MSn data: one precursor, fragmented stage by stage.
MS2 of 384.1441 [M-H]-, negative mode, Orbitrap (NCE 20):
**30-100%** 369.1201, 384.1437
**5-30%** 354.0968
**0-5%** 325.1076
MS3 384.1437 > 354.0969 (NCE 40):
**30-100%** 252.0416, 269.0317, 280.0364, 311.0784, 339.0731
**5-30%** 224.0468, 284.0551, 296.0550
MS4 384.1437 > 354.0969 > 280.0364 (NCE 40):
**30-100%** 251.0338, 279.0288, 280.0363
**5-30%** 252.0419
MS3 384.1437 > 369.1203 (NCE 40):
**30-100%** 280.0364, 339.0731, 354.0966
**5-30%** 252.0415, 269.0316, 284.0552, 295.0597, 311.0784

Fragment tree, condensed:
C21H22NO6- -(C2H6)-> C19H16NO6-
C21H22NO6- -(CH3)-> C20H19NO6-
formula: C21H23NO6
class: Tropones
smiles: COc1c(O)cc2c(c1OC)-c1ccc(OC)c(=O)cc1C(NC(C)=O)CC2
name: 3-Desmethylcolchicine
